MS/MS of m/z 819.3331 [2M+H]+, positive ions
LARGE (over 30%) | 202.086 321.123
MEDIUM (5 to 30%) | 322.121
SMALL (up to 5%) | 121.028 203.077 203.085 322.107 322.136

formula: C22H23N3O5
fragments: 321.123 C19H17N2O3+; 202.086 C12H12NO2+
groups: ester, amide, lactam, methoxy, benzene ring
smiles: COC(=O)CNC(=O)c1ccc(NC(=O)c2ccc(N3CCCCC3=O)cc2)cc1
instrument: Bruker timsTOF Pro 2
collision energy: 60 eV
ccs: 289.8
